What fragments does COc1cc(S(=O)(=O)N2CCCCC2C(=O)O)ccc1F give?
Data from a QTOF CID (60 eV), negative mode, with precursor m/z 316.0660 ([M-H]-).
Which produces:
large (>30%): 110.0170 [C6H3FO-]. medium (5-30%): 89.0026 [C6HO-]; 90.0105 [C6H2O-]; 125.0413 [C7H6FO-].
Ion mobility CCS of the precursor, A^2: 164.9
